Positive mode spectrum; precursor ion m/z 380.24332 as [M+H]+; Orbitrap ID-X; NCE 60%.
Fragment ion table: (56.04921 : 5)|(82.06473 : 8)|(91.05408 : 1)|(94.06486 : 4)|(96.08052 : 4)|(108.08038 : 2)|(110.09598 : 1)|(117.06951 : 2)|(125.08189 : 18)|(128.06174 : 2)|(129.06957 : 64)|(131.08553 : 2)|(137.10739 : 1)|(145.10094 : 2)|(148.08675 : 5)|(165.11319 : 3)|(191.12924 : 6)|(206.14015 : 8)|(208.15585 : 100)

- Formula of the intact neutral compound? C22H29N5O
- Putative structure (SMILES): O=C(CC1CCc2ccccc2C1)N1CCC(c2nnc3n2CCNC3)CC1
